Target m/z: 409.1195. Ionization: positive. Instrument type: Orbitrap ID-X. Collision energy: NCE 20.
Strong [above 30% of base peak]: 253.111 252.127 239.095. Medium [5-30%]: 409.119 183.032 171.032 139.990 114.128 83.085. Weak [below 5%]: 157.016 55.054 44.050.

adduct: [M+H]+
formula: C19H22Cl2N4O2
smiles: CC(C)CC(CN(C)C(=O)c1ccncc1Cl)NC(=O)c1ccncc1Cl
